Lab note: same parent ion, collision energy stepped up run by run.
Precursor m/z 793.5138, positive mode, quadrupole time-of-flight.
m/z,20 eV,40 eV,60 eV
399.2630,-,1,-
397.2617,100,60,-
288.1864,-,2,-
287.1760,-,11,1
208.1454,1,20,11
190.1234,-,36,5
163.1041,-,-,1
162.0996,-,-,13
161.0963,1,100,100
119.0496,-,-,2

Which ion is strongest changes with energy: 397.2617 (C23H33N4O2+) at the low end, 161.0963 (C11H13O+) at the high end.
1. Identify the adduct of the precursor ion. [2M+H]+
2. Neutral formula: C23H32N4O2
3. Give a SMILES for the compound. n1c(C)c(C2C(CNCc3cccc4c3OC(C)(C)C4)CC(=O)N2C)c(C)n1C
